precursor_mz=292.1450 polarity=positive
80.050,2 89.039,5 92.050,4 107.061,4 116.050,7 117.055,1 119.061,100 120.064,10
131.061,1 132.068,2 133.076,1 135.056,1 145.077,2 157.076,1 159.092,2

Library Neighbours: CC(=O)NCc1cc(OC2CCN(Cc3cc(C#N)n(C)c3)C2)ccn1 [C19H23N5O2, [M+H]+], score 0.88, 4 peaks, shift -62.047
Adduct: [M+H]+
Formula: C18H17N3O
Smiles: CC1CN(Cc2cccc(C#N)c2)c2ccccc2NC1=O
Instrument: Bruker timsTOF Pro 2
Collision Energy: 60 eV
Ccs: 171.8
